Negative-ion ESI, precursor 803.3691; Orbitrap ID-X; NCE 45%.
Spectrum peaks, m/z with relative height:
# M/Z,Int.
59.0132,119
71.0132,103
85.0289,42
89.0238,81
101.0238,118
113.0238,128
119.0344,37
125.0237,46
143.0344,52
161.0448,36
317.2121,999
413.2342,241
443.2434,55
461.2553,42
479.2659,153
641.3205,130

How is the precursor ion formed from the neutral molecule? [M-H]-
Formula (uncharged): C38H60O18
Can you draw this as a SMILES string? C1(OC2OC(CO)C(O)C(O)C2O)C(OC23CCC4C(CCC5C(C)(C(=O)O)CCCC45C)(CC2=C)C3)OC(CO)C(O)C1OC1OC(CO)C(O)C(O)C1O
What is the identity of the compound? Rebaudioside B
